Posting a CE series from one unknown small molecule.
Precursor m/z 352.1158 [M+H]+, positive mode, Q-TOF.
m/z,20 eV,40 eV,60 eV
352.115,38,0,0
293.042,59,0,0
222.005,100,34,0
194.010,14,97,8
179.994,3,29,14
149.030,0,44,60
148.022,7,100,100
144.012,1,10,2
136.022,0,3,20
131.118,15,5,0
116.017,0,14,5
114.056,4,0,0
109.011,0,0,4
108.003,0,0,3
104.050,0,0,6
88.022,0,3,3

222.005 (C10H8NOS2+) dominates at low energy and 148.022 (C8H6NS+) at high energy.
Major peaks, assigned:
293.042 C13H13N2O2S2+, 222.005 C10H8NOS2+, 194.010 C9H8NS2+, 179.994 C8H6NS2+, 149.030 C8H7NS+, 148.022 C8H6NS+, 144.012 C5H6NO2S+, 136.022 C7H6NS+
Assigned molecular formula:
C16H21N3O2S2
Predicted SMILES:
CC(C)NC(=O)CN(C)C(=O)CSCc1nc2ccccc2s1
